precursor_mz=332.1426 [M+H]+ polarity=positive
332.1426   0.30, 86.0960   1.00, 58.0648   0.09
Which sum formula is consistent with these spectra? C17H21N3O2S. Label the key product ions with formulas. 86.0960 C5H12N+, 58.0648 C3H8N+. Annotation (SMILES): C(=O)(CN(CC)CC)N1N=C(c2cccs2)CC1c1ccco1. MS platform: Orbitrap ID-X. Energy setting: merged NCE 20/30/60.
